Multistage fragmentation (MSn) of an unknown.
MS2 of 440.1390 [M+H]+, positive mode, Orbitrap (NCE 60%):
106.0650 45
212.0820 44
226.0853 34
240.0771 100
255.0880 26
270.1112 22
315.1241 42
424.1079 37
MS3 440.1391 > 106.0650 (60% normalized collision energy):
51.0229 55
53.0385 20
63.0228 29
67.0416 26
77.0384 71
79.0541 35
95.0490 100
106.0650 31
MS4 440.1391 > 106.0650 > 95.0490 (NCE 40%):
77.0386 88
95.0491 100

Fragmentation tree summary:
C21H22N5O4S+ -(C14H14N4O4S)-> C7H8N+
What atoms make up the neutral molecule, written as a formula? C21H21N5O4S. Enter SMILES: COc1ccc(-c2cnc3ccc(NCc4ccc(S(N)(=O)=O)cc4)nn23)cc1OC. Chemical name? IRAK inhibitor 3.
